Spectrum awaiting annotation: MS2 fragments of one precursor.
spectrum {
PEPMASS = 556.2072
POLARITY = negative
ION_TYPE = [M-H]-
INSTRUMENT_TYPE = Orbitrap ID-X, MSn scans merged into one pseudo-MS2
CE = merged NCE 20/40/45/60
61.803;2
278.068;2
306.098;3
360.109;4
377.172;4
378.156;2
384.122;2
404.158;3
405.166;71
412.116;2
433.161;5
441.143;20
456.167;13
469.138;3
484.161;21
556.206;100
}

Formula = C26H32ClN7O5
Groups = amide, methoxy, aniline nitrogen, benzene ring, pyridine, piperidine, pyrimidine
Smiles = CNC(=O)COc1cc2cc(Nc3nc(N4CCC(C(=O)N(C)C)CC4)ncc3Cl)cc(OC)c2n(C)c1=O
